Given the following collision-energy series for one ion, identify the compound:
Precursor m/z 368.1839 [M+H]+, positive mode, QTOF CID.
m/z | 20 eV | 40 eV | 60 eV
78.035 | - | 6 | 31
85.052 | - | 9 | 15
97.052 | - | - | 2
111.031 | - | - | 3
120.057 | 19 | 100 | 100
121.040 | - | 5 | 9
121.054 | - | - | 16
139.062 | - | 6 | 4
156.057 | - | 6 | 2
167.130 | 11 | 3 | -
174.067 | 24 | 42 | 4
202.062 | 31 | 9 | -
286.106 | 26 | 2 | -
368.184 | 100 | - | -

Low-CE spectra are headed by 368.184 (C18H22N7O2+); high-CE spectra are headed by 120.057 (C6H6N3+).
Formula: C18H21N7O2
Smiles: O=C(CCc1nc(-c2ccccn2)no1)Nc1ncn(C2CCCCC2)n1
